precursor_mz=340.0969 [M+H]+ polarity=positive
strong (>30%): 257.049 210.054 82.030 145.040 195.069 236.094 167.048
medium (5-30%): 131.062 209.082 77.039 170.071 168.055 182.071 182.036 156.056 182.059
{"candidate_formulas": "C12H11F2N7O3 (+1.4 ppm), C15H13N7OS (-1.8 ppm), C14H17N3O5S (+2.2 ppm); 85 CHNOPSFCl formulas within 10 ppm", "formula": "C15H13N7OS", "fragments": "257.049 C12H9N4OS+, 170.071 C10H8N3+, 168.055 C10H6N3+, 77.039 C6H5+", "groups": "amide, nitrile, thioether, benzene ring, pyrazole", "smiles": "CSc1nn(-c2ccccc2)c(NC(=O)c2cnnn2C)c1C#N", "instrument": "Bruker timsTOF Pro 2", "collision_energy": "40 eV", "ccs": "179.9"}
